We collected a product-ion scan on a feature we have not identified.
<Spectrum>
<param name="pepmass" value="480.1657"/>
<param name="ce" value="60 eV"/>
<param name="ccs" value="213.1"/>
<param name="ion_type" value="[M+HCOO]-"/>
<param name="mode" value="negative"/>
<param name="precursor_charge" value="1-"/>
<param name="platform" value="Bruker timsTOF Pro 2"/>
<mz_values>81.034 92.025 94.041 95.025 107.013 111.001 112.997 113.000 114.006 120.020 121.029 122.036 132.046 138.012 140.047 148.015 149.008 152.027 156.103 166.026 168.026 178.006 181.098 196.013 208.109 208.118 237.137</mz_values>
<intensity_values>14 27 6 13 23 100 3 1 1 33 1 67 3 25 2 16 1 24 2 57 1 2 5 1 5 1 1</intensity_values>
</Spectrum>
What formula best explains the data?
C20H26ClN5O4
What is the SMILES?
c1(C(CO)NC(=O)Nc2cnn(CC(=O)N3CC(C)OC(C)C3)c2)ccc(Cl)cc1
